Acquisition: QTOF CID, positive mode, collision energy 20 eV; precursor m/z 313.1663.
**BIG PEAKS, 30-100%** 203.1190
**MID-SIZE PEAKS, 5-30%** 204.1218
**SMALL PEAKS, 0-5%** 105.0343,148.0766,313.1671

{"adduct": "[M+H]+", "neutral_mass": "312.1586", "precursor_ion": "C17H21N4O2+", "fragments": "203.1190 C12H15N2O+; 105.0343 C7H5O+", "diagnostic_ions": "105.0343 = benzoyl", "formula": "C17H20N4O2", "groups": "amide, tertiary amine, benzene ring, piperazine", "smiles": "c1(CN2CCN(C(=O)c3ccccc3)CC2)nc(C2CC2)no1"}
